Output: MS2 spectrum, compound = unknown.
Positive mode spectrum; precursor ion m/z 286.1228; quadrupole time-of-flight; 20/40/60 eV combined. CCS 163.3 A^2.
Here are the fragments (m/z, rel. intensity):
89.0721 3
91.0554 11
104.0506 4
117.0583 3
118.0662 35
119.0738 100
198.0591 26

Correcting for [M+H]+, the parent compound comes out at 286.1228 - 1.0073 = 285.1155 Da.
Entry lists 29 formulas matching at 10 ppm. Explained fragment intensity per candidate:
C9H20FN3O4S -1.2 ppm, 100%
C10H13F2N7O +2.0 ppm, 100%
C12H19N3O3S +2.8 ppm, 100%
C9H17F2N3O5 +6.7 ppm, 100%
Both C12H19N3O3S and C10H13F2N7O annotate the same product ions, yet the formula is C12H19N3O3S (+2.8 ppm, RDBE 5).
Candidate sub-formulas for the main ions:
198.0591 C9H12NO2S+, loss of C3H8N2O
119.0738 C8H9N+, loss of C4H11N2O3S
118.0662 C8H8N+, loss of C4H12N2O3S
117.0583 C8H7N+, loss of C4H13N2O3S
91.0554 C7H7+, loss of C5H13N3O3S; benzyl/tropylium
With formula C12H19N3O3S, the structure that explains the spectrum is S(C)(=O)(=O)Nc1ccccc1C(C)NC(=O)NCC.
